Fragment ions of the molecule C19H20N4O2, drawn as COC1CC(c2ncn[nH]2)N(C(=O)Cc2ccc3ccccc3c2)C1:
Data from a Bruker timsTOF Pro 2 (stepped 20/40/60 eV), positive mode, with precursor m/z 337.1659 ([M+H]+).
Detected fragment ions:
Dominant (>30%) | 337.166 [C19H21N4O2+], 169.109 [C7H13N4O+], 141.071 [C11H9+]
Intermediate (5-30%) | 137.083 [C6H9N4+], 120.057 [C6H6N3+], 115.055, 100.077 [C5H10NO+], 70.041 [C2H4N3+]
Collision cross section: 179.6
